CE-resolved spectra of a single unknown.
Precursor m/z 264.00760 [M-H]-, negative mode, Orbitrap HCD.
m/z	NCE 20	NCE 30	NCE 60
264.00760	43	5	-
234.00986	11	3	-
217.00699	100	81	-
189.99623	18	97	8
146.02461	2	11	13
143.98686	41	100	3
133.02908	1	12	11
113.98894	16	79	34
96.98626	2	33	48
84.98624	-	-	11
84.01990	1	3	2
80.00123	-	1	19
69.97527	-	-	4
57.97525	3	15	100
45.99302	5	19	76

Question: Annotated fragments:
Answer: 234.00986 C10H6N2O3S-; 217.00699 C10H5N2O2S-; 143.98686 C3H2N3O2S-; 113.98894 C3H2N2OS-; 96.98626 C3HN2S-; 84.98624 C2HN2S-; 45.99302 NO2-
Question: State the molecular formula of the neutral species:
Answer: C10H7N3O4S
Question: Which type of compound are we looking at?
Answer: Benzenoids > Benzene and substituted derivatives > Benzoic acids and derivatives
Question: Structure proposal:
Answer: O=C(Nc1ncc([N+](=O)[O-])s1)c1ccccc1O
Question: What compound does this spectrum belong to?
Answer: Tizoxanide
